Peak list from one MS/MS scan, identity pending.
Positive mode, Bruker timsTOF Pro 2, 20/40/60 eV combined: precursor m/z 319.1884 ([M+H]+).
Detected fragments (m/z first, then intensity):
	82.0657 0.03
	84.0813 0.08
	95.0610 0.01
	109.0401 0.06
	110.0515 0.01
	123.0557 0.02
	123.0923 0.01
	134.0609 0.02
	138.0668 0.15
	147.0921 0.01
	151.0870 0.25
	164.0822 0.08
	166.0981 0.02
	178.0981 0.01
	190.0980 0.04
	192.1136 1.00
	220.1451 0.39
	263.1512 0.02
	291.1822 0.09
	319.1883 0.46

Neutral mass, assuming [M+H]+: 319.1884 - 1.0073 = 318.1811 Da.
Mass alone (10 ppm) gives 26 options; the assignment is C15H22N6O2, error +2.2 ppm, RDBE 8.
Peak-by-peak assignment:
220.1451 C12H18N3O+, loss of C3H5N3O
192.1136 C10H14N3O+, loss of C5H9N3O
190.0980 C10H12N3O+, loss of C5H11N3O
164.0822 C8H10N3O+, loss of C7H13N3O
151.0870 C8H11N2O+, loss of C7H12N4O
138.0668 C6H8N3O+, loss of C9H15N3O
109.0401 C5H5N2O+, loss of C10H18N4O
84.0813 C5H10N+, loss of C10H13N5O2; tetrahydropyridinium (piperidine type)
Spectrum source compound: CCOc1cc(N2CCCC(n3cc(CO)nn3)C2)nc(C)n1, C15H22N6O2.
